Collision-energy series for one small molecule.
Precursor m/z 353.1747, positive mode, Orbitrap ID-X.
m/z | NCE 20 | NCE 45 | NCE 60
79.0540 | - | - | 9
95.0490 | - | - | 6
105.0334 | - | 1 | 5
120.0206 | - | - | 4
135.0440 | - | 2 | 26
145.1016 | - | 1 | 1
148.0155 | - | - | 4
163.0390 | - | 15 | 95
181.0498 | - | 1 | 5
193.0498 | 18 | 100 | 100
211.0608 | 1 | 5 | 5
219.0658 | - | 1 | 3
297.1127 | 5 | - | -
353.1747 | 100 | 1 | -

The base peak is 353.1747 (C22H25O4+) when the collision energy is low and 193.0498 (C10H9O4+) when it is high.
Q: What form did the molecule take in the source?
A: [M+H]+
Q: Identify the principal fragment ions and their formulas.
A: 193.0498 C10H9O4+; 163.0390 C9H7O3+; 135.0440 C8H7O2+
Q: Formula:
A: C22H24O4
Q: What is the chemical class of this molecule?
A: Phenylpropanoids and polyketides > Flavonoids > Flavans
Q: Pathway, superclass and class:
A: Shikimates and Phenylpropanoids; Flavonoids; Flavanones
Q: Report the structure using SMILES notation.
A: COc1cc(OC)c2c(c1CC=C(C)C)OC(c1ccccc1)CC2=O
Q: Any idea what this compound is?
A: candidone
